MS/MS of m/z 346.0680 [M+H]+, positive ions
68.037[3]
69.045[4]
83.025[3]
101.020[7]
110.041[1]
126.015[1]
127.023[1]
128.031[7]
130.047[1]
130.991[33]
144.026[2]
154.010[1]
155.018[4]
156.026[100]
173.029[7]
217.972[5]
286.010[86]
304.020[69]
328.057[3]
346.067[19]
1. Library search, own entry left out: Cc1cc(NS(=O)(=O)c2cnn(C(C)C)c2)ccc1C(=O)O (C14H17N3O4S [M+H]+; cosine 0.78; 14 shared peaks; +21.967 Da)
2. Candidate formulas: C10H21Cl2N5S2 (-2.4 ppm), C13H13F2N3O4S (+3.6 ppm), C9H17F5NO3PS (+5.9 ppm), C12H21ClFNO3S2 (-8.2 ppm), C8H18Cl2N7O2P (-8.5 ppm); 103 CHNOPSFCl formulas within 10 ppm
3. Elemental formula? C13H13F2N3O4S
4. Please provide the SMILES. CC(C)n1cc(S(=O)(=O)Nc2cc(F)c(C(=O)O)c(F)c2)cn1
5. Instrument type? Bruker timsTOF Pro 2
6. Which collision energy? 20/40/60 eV combined
7. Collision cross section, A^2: 245.3
